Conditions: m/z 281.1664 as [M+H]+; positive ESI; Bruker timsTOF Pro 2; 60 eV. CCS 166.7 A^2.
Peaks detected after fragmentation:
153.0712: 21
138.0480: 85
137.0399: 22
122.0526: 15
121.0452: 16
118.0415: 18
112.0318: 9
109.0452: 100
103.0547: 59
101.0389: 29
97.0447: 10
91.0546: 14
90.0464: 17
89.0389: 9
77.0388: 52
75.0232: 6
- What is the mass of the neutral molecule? 280.1587
- What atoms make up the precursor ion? C15H22FN2O2+
- Can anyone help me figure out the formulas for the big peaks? 138.0480 C8H7FO+, 109.0452 C7H6F+, 103.0547 C8H7+
- What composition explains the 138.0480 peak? C8H7FO+
- Neutral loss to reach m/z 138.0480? C7H15N2O
- Are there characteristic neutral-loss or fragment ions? 109.0452 = fluorobenzyl; 91.0546 = benzyl/tropylium; 77.0388 = phenyl
- Which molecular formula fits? C15H21FN2O2
- What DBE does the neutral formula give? 6
- functional_groups: methoxy; urea; benzene ring; aryl fluoride
- Compound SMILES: c1c(C(C)NC(=O)NC2CCCC2)ccc(OC)c1F
- Identify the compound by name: 3-cyclopentyl-1-[1-(3-fluoro-4-methoxyphenyl)ethyl]urea
